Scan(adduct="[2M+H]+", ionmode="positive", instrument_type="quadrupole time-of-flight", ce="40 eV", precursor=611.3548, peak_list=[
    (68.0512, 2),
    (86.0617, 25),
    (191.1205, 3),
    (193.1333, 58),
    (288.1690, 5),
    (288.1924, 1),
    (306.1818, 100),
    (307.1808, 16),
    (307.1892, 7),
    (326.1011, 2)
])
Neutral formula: C16H23N3O3
In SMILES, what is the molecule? C1CN(C(=O)C2CC(O)CN2)CCN1c1cccc(OC)c1
Which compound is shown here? 5-[4-(3-methoxyphenyl)piperazine-1-carbonyl]pyrrolidin-3-ol
